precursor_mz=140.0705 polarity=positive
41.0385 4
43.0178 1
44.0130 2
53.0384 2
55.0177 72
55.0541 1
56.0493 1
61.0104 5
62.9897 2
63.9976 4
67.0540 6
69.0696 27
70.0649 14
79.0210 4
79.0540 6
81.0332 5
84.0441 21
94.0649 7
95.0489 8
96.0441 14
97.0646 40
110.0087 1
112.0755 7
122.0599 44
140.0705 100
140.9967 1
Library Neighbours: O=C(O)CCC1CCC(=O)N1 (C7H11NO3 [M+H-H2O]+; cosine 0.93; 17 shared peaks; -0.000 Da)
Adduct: [M+H]+
Formula: C7H9NO2
Precursor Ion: C7H10NO2+
Class: Pyrrolizidines / Pyrrolizidinones
Smiles: O=C1CCC2CCC(=O)N12
Name: Rolziracetam
Instrument: Orbitrap ID-X
Collision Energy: 30% (normalized)
